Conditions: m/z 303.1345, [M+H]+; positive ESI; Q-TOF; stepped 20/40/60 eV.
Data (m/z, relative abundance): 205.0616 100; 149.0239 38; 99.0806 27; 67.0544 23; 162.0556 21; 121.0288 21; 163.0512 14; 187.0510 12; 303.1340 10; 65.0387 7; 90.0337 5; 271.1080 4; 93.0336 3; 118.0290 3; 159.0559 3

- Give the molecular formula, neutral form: C16H18N2O4
- Output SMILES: c1(C)nnc(-c2cccc(C(=O)OC3CCCC3OC)c2)o1
